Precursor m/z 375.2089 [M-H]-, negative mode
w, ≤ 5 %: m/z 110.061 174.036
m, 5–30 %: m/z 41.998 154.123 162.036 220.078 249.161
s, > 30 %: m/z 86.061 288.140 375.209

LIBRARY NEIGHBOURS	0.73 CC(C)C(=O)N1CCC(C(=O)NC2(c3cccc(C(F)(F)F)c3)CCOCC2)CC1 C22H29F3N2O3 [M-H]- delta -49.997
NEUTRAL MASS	376.2162
FORMULA	C21H29FN2O3
PRECURSOR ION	C21H28FN2O3-
DIAGNOSTIC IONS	41.998 = cyanate
RDBE	8
SMILES	CC(C)C(=O)N1CCC(C(=O)NC2(c3ccc(F)cc3)CCOCC2)CC1
INSTRUMENT	Orbitrap ID-X, MSn scans merged into one pseudo-MS2
COLLISION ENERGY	stepped or merged NCE 20/40/45/60
